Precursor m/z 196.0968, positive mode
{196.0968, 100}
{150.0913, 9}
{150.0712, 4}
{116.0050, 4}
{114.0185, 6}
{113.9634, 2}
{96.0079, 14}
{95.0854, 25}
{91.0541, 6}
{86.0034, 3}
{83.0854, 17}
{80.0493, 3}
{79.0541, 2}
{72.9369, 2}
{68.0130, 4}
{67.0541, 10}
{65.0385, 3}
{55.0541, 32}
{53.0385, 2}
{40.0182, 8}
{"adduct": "[M+H]+", "formula": "C10H13NO3", "neutral_losses": "CH2O2 (formic acid (or H2O + CO)) to 150.0913", "smiles": "O=C(O)c1coc(C2CCCCC2)n1", "instrument": "Orbitrap ID-X, MSn scans merged into one pseudo-MS2", "collision_energy": "stepped or merged NCE 20/40/45/60"}
